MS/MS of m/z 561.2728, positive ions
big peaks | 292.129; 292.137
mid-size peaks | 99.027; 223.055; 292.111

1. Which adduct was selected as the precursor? [2M+Na]+
2. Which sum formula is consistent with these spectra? C17H19NO2
3. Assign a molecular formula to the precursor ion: C34H38N2NaO4+
4. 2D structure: Cc1oc(C)c(C(=O)Nc2ccc3c(c2)CCC3)c1C
5. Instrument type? Bruker timsTOF Pro 2
6. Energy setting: 60 eV
7. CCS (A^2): 238.4
